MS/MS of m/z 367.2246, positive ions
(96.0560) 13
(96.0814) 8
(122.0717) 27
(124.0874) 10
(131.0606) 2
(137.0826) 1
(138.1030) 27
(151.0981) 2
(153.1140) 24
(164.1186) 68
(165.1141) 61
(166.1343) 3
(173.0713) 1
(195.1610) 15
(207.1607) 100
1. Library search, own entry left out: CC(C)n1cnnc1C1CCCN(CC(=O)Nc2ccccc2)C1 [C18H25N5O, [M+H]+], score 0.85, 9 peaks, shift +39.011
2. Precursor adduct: [M+H]+
3. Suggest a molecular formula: C20H26N6O
4. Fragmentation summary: 207.1607 C11H19N4+; 165.1141 C8H13N4+; 164.1186 C9H14N3+; 138.1030 C7H12N3+; 122.0717 C6H8N3+
5. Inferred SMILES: n1cn(C(C)C)c(C2CCCN(CCc3nc(-c4ccccc4)no3)C2)n1
6. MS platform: Bruker timsTOF Pro 2
7. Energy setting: 40 eV
8. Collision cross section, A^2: 188.0
